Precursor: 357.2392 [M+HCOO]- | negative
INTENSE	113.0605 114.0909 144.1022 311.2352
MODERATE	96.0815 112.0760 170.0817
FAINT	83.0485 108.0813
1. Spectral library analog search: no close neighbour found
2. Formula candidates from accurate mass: C17H32N2O3 (-0.9 ppm), C13H28N8O (+7.7 ppm), C17H32F4 (-9.7 ppm); 6 CHNOPSFCl formulas within 10 ppm
3. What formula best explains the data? C17H32N2O3
4. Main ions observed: 144.1022 C7H14NO2-; 114.0909 C6H12NO-; 113.0605 C6H9O2-
5. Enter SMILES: CCC1(CNC(=O)NCC2(CO)CCOCC2)CCCCC1
6. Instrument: Bruker timsTOF Pro 2
7. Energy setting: 40 eV
8. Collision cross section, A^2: 190.7
